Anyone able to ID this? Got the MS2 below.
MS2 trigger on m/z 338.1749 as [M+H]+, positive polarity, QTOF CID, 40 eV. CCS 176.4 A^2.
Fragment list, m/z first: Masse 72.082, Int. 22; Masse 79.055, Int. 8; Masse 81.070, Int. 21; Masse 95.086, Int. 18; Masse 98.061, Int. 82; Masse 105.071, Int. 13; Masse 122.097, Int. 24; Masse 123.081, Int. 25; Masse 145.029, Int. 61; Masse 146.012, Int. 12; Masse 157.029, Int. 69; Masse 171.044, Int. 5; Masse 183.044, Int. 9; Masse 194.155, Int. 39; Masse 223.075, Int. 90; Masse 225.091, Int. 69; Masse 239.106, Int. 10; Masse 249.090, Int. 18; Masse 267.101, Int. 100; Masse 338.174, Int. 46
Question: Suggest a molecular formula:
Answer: C16H24ClN5O
Question: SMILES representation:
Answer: Nc1ncnc(N2CCCC(CC(=O)N3CCCC3)CC2)c1Cl
